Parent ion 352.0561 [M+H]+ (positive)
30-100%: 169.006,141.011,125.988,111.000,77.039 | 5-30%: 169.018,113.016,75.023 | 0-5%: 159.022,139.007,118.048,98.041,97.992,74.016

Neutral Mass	351.0485
Formula	C14H13ClF3NO4
Fragments	97.992 C5H3Cl+; 75.023 C6H3+
Smiles	COc1cc(C(=O)N2CCC(C(=O)O)(C(F)(F)F)C2)ccc1Cl
Instrument	Bruker timsTOF Pro 2
Collision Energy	60 eV
Ccs	173.5
